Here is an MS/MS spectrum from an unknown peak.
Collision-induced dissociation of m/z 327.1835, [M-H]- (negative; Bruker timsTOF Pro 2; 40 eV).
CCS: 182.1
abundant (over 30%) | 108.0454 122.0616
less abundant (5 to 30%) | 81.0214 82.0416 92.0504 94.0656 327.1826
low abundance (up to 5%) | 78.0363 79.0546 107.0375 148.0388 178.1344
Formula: C18H24N4O2
Smiles: Cc1cccn(CC(=O)Nc2ccnn2CC2CCCCC2)c1=O
